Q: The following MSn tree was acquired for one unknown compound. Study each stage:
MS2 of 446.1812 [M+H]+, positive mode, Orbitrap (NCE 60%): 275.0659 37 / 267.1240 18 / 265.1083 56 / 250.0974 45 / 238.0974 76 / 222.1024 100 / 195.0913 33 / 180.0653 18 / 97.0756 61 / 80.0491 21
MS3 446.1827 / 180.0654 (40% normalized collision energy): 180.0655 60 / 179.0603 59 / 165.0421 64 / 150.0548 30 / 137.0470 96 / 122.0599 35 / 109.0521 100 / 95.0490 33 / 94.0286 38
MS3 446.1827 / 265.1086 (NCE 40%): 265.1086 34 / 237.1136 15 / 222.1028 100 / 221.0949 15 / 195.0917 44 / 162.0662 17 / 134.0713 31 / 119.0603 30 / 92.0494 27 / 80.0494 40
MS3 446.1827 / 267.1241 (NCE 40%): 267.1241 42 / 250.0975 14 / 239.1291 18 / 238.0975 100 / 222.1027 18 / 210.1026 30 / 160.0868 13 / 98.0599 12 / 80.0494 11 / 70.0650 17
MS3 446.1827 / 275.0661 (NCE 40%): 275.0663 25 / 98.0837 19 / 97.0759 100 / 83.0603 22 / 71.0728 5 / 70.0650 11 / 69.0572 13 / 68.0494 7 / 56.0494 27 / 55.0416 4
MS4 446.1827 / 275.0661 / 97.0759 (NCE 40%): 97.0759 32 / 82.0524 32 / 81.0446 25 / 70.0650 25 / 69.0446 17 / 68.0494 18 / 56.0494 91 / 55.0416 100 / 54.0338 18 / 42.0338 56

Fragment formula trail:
C24H24N5O4+, minus C15H14N4O gives C9H10NO3+
C24H24N5O4+, minus C9H11NO3 gives C15H13N4O+
C24H24N5O4+, minus C9H9NO3 gives C15H15N4O+
FORMULA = C24H23N5O4
SMILES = COc1cc(NC(=O)N2CCc3c(nc4cc(-c5ccccc5)[nH]n4c3=O)C2)cc(OC)c1
